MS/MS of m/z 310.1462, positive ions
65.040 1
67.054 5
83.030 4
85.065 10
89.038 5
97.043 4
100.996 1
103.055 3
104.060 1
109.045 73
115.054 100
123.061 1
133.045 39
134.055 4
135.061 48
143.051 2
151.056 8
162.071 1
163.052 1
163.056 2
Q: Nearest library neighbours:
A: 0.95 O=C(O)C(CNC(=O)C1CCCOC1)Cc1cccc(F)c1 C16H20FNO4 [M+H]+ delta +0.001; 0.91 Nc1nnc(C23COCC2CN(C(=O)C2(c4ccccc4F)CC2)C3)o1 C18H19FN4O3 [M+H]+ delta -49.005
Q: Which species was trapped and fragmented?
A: [M+NH4]+
Q: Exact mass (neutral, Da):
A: 292.1136
Q: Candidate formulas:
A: C9H17FN6O2S (+2.1 ppm), C14H14F2N4O (-4.1 ppm), C12H19F2N2O2P (-9.7 ppm); 32 CHNOPSFCl formulas within 10 ppm
Q: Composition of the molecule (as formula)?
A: C14H14F2N4O
Q: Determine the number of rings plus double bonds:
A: 9
Q: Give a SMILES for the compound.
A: O=C(NCc1cc[nH]n1)N1CCc2c(F)ccc(F)c2C1
Q: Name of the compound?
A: 5,8-difluoro-N-[(1H-pyrazol-3-yl)methyl]-1,2,3,4-tetrahydroisoquinoline-2-carboxamide
Q: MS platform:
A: Bruker timsTOF Pro 2
Q: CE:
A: 60 eV
